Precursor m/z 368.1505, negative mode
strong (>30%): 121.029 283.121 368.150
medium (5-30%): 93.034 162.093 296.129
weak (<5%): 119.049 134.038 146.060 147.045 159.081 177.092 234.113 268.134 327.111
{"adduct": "[M-H]-", "formula": "C21H23NO5", "fragments": "296.129 C18H18NO3-; 283.121 C17H17NO3-; 121.029 C7H5O2-", "groups": "carboxylic acid; amide; benzene ring", "smiles": "CN(Cc1ccc(C(=O)O)cc1)C(=O)CCc1ccc2c(c1)OCCCO2", "instrument": "Bruker timsTOF Pro 2", "collision_energy": "stepped 20/40/60 eV", "ccs": "207.8"}
